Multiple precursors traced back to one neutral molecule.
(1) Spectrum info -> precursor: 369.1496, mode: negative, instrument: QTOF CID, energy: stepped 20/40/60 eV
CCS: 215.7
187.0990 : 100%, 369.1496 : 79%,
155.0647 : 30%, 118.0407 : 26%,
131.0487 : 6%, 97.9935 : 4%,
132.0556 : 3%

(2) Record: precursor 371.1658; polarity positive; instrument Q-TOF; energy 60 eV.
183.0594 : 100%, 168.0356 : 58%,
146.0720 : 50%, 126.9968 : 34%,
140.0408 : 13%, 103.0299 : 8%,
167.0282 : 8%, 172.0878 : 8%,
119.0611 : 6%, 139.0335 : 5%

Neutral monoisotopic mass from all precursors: 370.1569 from 369.1496 as [M-H]-, 370.1585 from 371.1658 as [M+H]+.
Anyone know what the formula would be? C18H22N6OS. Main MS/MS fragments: from the [M+H]+ precursor, 183.0594 C8H11N2OS+, 146.0720 C8H8N3+, 140.0408 C6H8N2S+, 126.9968 C4H3N2OS+, 103.0299 C6H3N2+. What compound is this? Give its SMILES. CC(C)(C)c1cnc(NC(=O)N2CCN(c3ccc(C#N)cn3)CC2)s1. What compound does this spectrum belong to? N-(5-tert-butyl-1,3-thiazol-2-yl)-4-(5-cyanopyridin-2-yl)piperazine-1-carboxamide.
